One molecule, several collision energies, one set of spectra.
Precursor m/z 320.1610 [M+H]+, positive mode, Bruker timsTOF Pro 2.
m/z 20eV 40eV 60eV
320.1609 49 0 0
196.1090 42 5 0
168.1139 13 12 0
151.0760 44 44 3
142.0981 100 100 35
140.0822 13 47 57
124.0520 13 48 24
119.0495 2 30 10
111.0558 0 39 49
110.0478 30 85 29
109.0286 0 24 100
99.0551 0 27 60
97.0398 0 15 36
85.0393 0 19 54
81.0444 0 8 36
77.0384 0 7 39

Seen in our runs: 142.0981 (C6H12N3O+) tops the low-energy scan, 109.0286 (C6H5O2+) tops the high-energy scan.
{"formula": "C16H21N3O4", "smiles": "COc1ccc(OC(C)C(=O)N2CCN3C(=O)NCC3C2)cc1"}
